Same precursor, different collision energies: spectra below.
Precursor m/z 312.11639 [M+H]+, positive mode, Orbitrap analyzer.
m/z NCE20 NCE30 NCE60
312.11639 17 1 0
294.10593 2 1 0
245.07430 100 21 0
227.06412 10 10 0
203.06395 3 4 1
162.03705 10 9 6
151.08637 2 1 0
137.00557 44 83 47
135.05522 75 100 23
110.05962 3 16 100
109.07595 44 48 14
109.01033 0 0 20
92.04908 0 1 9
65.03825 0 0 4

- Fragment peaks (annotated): 245.07430 C13H13N2OS+; 227.06412 C13H11N2S+; 162.03705 C9H8NS+; 137.00557 C7H5OS+; 135.05522 C7H7N2O+; 109.07595 C6H9N2+; 109.01033 C6H5S+
- What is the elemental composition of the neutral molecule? C17H17N3OS
- What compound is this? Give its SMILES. O=C(CC(c1ccsc1)n1cccc1)NCc1ccccn1
- Compound: EiM08-39258
